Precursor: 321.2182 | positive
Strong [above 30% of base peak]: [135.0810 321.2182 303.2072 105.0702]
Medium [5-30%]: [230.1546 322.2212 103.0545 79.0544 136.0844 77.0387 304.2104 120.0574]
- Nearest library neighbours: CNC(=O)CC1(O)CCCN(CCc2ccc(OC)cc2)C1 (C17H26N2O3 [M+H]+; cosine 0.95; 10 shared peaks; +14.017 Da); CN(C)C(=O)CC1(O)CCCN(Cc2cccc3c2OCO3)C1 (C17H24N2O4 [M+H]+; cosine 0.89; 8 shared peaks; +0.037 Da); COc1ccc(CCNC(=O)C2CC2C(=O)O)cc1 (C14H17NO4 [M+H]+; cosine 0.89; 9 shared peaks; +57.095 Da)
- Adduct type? [M+H]+
- Formulas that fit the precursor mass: C18H28N2O3 (+2.9 ppm), C18H31ClF2 (+8.4 ppm), C13H26F2N6O (-8.4 ppm); 15 CHNOPSFCl formulas within 10 ppm
- Candidate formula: C18H28N2O3
- Annotate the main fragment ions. 303.2072 C18H27N2O2+, 230.1546 C15H20NO+, 135.0810 C9H11O+, 120.0574 C8H8O+, 105.0702 C8H9+, 103.0545 C8H7+, 79.0544 C6H7+, 77.0387 C6H5+
- Which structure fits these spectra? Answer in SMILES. COc1ccc(CCN2CCCC(O)(CC(=O)N(C)C)C2)cc1
- Instrument: Bruker timsTOF Pro 2
- Which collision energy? 20/40/60 eV combined
- Collision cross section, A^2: 176.6
